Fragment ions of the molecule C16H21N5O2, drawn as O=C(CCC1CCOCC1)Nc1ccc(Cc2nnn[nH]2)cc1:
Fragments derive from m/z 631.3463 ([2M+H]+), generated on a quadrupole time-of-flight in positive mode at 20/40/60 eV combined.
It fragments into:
m/z 95.086 [8] (C7H11+), 106.066 [15] (C7H8N+), 123.081 [3] (C8H11O+), 141.092 [9] (C8H13O2+), 176.094 [50] (C8H10N5+), 246.149 [6] (C15H20NO2+), 288.171 [3], 316.178 [100] (C16H22N5O2+), 631.346 [2].
Collision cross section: 238.8
